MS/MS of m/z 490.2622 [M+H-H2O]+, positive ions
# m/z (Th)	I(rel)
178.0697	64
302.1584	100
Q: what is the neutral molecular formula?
C27H41NO6S
Best-matching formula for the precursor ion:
C27H40NO5S+
Compound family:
Macrolides and analogues / Epothilones and analogues
Groups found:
lactone; ketone; alcohol; thiazole; epoxide
Proposed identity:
Epothilone B
Which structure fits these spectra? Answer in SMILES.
CC(=Cc1csc(C)n1)C1CC2OC2(C)CCCC(C)C(O)C(C)C(=O)C(C)(C)C(O)CC(=O)O1
Where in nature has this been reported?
Sorangium cellulosum, Myxococcus xanthus
MS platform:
Orbitrap ID-X
Collision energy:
30% (normalized)
